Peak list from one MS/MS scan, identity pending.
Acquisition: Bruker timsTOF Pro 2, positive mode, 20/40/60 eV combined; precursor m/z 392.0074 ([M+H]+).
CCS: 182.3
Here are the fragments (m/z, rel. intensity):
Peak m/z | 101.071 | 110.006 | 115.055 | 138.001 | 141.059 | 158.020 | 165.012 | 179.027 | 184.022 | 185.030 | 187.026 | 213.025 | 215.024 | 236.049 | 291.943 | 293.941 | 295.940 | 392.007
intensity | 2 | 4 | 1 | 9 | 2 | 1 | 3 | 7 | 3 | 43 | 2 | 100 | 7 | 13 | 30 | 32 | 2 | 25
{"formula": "C16H14BrN3O2S", "smiles": "O=C1CN(C(=O)c2cccnc2Sc2ccc(Br)cc2)CCN1"}
